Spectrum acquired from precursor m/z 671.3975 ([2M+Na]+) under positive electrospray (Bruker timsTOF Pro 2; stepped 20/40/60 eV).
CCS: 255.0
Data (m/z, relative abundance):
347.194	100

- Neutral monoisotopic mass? 324.2049
- Based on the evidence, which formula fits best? C17H28N2O4
- Main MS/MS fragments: 347.194 C17H28N2NaO4+
